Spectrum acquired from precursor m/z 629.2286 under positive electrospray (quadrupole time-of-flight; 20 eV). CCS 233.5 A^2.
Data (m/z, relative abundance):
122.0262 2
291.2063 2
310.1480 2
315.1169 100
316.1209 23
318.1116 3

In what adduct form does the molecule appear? [2M+H]+. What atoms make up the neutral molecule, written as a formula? C14H19FN2O3S. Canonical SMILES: CC(NS(C)(=O)=O)C(=O)N1CC(C)(c2ccccc2F)C1.
